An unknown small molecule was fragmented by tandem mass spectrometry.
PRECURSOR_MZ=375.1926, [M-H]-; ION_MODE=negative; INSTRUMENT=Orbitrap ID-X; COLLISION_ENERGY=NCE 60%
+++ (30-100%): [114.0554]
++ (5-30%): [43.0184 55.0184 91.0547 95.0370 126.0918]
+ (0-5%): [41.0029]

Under [M-H]-, neutral M equals 375.1926 + 1.0073 = 376.1999 Da.
Formula: C20H28N2O5, +0.1 ppm, RDBE 8 (one of 34 candidates at 5 ppm).
Product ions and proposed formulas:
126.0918 C7H12NO-, loss of C13H15NO4
114.0554 C5H8NO2-, loss of C15H19NO3
95.0370 C5H5NO-, loss of C15H22NO4
91.0547 C7H7-, loss of C13H20N2O5
55.0184 C3H3O-, loss of C17H24N2O4
43.0184 C2H3O-, loss of C18H24N2O4
41.0029 C2HO-, loss of C18H26N2O4
Matched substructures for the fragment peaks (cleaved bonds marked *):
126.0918 *C(C)C(=O)N1CCCC1*
114.0554 *N1CCCC1C(=O)O
91.0547 *Cc1ccccc1
55.0184 *C(=O)C(*)C
What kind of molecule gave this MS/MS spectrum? Organic acids and derivatives > Carboxylic acids and derivatives > Amino acids, peptides, and analogues
The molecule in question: enalapril (C20H28N2O5), SMILES CCOC(=O)C(CCc1ccccc1)NC(C)C(=O)N1CCCC1C(=O)O.
